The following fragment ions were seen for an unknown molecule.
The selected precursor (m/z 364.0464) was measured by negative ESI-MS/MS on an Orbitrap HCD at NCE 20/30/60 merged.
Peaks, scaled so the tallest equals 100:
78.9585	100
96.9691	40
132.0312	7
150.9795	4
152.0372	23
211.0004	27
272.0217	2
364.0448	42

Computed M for [M-H]-: 364.0464 + 1.0073 = 365.0537
Entry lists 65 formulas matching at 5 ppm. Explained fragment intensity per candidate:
C10H13FN5O7P 0.0 ppm, 100%
C11H13ClFN5O6 -0.4 ppm, 99%
C8H15F3N5O4PS +0.6 ppm, 97%
C13H17Cl2N3O5 -2.3 ppm, 85%
C14H12ClN5O5 +2.7 ppm, 99%
Fragment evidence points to C10H13FN5O7P; deviation 0.0 ppm, 7 rings plus double bonds.
Formulas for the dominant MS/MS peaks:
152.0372 C5H3FN5-, loss of C5H9O7P
132.0312 C5H2N5-, loss of C5H10FO7P
96.9691 H2O4P-, loss of C10H10FN5O3; dihydrogen phosphate
78.9585 O3P-, loss of C10H12FN5O4; metaphosphate
Which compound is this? fludarabine phosphate, C10H13FN5O7P, SMILES Nc1nc(F)nc2c1ncn2C1OC(COP(=O)(O)O)C(O)C1O.
Q: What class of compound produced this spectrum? Purine nucleotides / Purine ribonucleotides
